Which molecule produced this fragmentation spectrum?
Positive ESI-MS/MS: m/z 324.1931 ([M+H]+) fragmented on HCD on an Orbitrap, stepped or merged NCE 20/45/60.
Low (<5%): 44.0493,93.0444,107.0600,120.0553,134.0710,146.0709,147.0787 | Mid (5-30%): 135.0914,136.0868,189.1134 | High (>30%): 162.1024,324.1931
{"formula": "C17H21N7", "smiles": "Cc1cc(N2CCN(c3ncncc3C)CC2)n2nc(C)cc2n1"}
